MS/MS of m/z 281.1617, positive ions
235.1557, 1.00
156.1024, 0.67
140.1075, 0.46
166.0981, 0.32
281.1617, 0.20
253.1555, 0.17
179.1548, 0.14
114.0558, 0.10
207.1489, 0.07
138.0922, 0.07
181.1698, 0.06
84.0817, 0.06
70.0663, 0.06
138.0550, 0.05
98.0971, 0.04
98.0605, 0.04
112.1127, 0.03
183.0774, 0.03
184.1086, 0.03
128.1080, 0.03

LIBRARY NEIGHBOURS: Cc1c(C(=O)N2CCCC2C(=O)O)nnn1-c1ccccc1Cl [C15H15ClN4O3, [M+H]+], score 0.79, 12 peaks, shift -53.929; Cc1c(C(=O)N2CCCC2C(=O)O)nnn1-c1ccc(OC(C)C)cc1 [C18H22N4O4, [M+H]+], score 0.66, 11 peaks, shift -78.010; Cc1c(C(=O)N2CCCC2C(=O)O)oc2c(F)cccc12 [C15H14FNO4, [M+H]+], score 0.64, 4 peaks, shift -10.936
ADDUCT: [M+H]+
CANDIDATE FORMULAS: C13H20N4O3 (+3.2 ppm), C12H25ClN2O3 (-3.4 ppm), C11H17FN8 (-5.7 ppm); 13 CHNOPSFCl formulas within 10 ppm
FORMULA: C13H20N4O3
PRECURSOR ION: C13H21N4O3+
SMILES: O=C(c1cn(CCC(C)C)nn1)N1CCCC1C(=O)O
NAME: (2R)-1-[1-(3-methylbutyl)-1H-1,2,3-triazole-4-carbonyl]pyrrolidine-2-carboxylic acid
INSTRUMENT: Bruker timsTOF Pro 2
COLLISION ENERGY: 20 eV
